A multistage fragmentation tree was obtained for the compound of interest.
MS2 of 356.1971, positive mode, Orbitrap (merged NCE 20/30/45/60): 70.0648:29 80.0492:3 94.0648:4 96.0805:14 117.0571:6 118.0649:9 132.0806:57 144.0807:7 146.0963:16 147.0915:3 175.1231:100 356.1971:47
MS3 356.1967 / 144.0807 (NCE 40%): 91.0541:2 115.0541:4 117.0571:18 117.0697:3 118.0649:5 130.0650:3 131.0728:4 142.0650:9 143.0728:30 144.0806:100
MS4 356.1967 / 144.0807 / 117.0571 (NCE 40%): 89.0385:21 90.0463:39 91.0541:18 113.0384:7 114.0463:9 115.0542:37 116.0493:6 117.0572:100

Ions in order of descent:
C20H26N3O3+, minus C10H16N2O3 gives C10H10N+, minus C2H3 gives C8H7N+
Q: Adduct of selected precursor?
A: [M+H]+
Q: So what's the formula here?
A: C20H25N3O3
Q: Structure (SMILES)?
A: COc1ccc(NC(=O)CN2CCC(c3ccccn3)CC2)cc1OC
